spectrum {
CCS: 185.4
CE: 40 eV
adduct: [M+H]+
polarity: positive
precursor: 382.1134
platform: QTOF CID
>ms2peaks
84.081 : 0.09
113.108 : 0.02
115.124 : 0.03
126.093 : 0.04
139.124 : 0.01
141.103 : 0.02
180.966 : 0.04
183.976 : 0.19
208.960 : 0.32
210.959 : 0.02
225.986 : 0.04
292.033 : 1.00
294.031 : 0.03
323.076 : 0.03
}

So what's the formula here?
C17H24BrN3O2
Name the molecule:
N-[1-(4-bromophenyl)-3-{2-[(methylamino)methyl]pyrrolidin-1-yl}-3-oxopropyl]acetamide
Propose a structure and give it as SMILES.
CNCC1CCCN1C(=O)CC(NC(C)=O)c1ccc(Br)cc1
